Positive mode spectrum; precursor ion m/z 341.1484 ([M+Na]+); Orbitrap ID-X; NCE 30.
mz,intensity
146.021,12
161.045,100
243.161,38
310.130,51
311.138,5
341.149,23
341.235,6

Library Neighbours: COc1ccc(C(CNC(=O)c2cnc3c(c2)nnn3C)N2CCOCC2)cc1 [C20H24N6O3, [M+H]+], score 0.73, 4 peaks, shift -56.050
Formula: C17H22N2O4
Precursor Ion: C17H22N2NaO4+
Name: 4-[3-(4-amino-2-methoxyphenoxy)propoxy]-3-methoxyaniline
Smiles: c1(OCCCOc2ccc(N)cc2OC)ccc(N)cc1OC
